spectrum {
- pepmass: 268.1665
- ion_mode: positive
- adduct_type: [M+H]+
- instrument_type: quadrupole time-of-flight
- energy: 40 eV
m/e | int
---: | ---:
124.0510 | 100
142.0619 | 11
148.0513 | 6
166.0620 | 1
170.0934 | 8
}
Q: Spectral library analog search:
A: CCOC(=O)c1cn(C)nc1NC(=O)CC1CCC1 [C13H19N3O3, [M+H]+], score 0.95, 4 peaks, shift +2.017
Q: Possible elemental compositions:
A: C10H22FN3O4 (-0.8 ppm), C12H26ClNO3 (-3.4 ppm), C13H21N3O3 (+3.5 ppm), C11H23F2N3S (+4.3 ppm), C10H25N3O3S (-9.1 ppm); 10 CHNOPSFCl formulas within 10 ppm
Q: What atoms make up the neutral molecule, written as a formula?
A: C13H21N3O3
Q: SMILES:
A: N(C(=O)CC(C)(C)C)c1nn(C)cc1C(=O)OCC
Q: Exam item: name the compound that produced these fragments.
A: ethyl 3-(3,3-dimethylbutanamido)-1-methyl-1H-pyrazole-4-carboxylate
